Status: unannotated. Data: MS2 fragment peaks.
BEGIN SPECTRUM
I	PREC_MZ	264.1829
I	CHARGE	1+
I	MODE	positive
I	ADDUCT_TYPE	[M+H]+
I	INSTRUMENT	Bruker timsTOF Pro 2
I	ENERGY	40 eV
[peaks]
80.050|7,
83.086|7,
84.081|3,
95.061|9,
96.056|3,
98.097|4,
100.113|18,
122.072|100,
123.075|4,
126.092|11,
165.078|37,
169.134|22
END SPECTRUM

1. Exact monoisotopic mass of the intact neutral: 263.1746
2. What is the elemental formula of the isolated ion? C13H22N5O+
3. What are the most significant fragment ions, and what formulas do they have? 169.134 C9H17N2O+, 165.078 C7H9N4O+, 126.092 C7H12NO+, 122.072 C6H8N3+, 100.113 C6H14N+, 95.061 C5H7N2+, 83.086 C6H11+, 80.050 C5H6N+
4. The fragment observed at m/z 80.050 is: C5H6N+
5. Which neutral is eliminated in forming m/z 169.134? C4H5N3
6. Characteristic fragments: 84.081 = tetrahydropyridinium (piperidine type)
7. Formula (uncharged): C13H21N5O
8. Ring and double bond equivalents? 6
9. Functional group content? aniline nitrogen, urea, piperidine, pyrimidine
10. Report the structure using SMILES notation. CC1CCCN(C(=O)NCCNc2ncccn2)C1
